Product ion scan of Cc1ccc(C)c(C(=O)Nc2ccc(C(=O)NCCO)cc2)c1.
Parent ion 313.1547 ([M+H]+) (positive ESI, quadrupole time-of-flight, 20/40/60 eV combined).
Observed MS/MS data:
large (over 30%):
105.0700, 120.0448, 133.0653, 163.0872
medium (5 to 30%):
77.0386, 79.0542, 92.0496, 103.0545
small (up to 5%):
65.0388
CCS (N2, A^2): 180.7
